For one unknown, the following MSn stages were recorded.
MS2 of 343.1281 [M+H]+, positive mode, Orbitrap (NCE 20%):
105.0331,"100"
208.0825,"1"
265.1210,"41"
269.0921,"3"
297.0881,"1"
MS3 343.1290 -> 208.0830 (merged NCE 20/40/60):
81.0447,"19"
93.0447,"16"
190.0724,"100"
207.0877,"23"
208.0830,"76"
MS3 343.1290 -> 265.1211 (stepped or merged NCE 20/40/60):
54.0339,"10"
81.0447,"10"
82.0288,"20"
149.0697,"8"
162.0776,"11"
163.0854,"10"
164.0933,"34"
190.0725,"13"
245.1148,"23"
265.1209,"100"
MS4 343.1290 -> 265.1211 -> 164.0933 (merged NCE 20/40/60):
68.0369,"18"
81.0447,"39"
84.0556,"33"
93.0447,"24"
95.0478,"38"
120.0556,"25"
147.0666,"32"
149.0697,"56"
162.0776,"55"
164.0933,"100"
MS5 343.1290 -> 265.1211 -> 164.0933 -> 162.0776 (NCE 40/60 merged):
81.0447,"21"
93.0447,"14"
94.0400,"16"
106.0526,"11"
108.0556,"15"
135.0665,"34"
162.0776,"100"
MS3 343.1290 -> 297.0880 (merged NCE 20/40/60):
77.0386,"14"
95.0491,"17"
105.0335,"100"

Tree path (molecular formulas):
C18H19N2O5+ -(C8H7O2)-> C10H12N2O3+
C18H19N2O5+ -(C2H6O)-> C16H13N2O4+
Which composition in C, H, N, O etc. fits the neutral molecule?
C18H18N2O5
Class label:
Amino acids, peptides, and analogues
Please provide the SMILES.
CCOC(=O)C(Cc1ccc([N+](=O)[O-])cc1)NC(=O)c1ccccc1
